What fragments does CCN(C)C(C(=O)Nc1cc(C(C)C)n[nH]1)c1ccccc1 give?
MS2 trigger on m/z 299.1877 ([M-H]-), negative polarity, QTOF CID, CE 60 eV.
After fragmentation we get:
"Peak","m/z","Intensität"
"1","150.067","531"
"2","135.044","438"
"3","134.036","1000"
"4","124.088","127"
"5","108.057","47"
"6","78.034","21"
CCS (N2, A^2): 192.9
